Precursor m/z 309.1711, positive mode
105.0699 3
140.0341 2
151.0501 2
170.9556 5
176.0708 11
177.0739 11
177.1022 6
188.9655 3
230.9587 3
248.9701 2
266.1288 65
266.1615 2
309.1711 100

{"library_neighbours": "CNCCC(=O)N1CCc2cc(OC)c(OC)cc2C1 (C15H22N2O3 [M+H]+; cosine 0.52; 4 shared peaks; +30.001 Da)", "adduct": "[M+H]+", "neutral_mass": "308.1637", "formula": "C18H20N4O", "fragments": "266.1288 C16H16N3O+", "rdbe": "11", "smiles": "CCOc1ccccc1-c1c(C#N)c(N)nc2c1CN(C)CC2", "name": "2-amino-4-(2-ethoxyphenyl)-6-methyl-5,6,7,8-tetrahydro-1,6-naphthyridine-3-carbonitrile", "instrument": "Orbitrap ID-X", "collision_energy": "20% (normalized)"}
